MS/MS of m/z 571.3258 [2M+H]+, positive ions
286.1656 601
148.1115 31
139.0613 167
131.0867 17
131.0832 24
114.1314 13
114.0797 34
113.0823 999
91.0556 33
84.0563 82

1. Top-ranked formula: C15H19N5O
2. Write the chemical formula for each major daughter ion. 286.1656 C15H20N5O+, 139.0613 C5H7N4O+, 113.0823 C4H9N4+
3. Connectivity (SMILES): Cn1ncnc1CNC(=O)NC1CC(c2ccccc2)C1
4. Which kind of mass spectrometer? Bruker timsTOF Pro 2
5. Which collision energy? 40 eV
6. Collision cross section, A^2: 227.5
